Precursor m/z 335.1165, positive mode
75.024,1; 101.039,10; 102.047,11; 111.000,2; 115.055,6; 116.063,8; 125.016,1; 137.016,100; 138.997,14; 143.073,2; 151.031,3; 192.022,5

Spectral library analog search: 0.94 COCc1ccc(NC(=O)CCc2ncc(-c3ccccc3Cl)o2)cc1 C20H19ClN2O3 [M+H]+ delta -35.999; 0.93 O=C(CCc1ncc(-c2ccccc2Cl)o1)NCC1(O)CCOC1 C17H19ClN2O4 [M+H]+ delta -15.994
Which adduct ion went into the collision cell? [M+H]+
Possible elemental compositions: C17H19ClN2O3 (+2.4 ppm), C14H26Cl2F2S (-2.4 ppm), C10H21F2N2O6P (-3.9 ppm), C15H15FN4O4 (+4.5 ppm); 81 CHNOPSFCl formulas within 10 ppm
Which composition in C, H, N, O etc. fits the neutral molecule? C17H19ClN2O3
Formula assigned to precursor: C17H20ClN2O3+
Give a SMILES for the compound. C(=O)(CCc1ncc(-c2ccccc2Cl)o1)NCC1CCCO1
MS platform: Bruker timsTOF Pro 2
Energy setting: 60 eV
CCS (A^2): 184.3
